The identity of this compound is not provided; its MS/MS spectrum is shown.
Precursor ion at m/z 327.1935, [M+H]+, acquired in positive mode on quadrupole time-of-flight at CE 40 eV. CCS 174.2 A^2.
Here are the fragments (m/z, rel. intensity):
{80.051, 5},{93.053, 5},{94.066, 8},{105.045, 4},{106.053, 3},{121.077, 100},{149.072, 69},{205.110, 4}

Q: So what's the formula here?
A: C17H22N6O
Q: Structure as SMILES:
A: Cn1ncc(C(=O)N2CCCC(c3ccnc(N)n3)C2)c1C1CC1
